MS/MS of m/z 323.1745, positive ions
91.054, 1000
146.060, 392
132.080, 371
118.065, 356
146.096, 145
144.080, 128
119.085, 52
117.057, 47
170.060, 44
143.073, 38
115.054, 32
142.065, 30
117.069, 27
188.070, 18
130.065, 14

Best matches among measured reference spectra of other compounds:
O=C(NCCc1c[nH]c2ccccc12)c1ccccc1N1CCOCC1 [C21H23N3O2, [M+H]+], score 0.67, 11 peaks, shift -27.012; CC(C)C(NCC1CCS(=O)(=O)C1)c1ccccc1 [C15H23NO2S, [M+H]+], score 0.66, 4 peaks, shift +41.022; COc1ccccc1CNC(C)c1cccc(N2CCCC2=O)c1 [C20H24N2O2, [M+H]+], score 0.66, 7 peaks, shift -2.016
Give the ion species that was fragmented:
[M+H]+
Q: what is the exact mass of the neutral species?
322.1681
Candidate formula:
C20H22N2O2
Moieties:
carboxylic acid; secondary amine; benzene ring; indole
Known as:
N-(2-phenylpropyl)tryptophan
SMILES:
CC(CNC(Cc1c[nH]c2ccccc12)C(=O)O)c1ccccc1
Instrument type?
Orbitrap ID-X
CE:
NCE 60
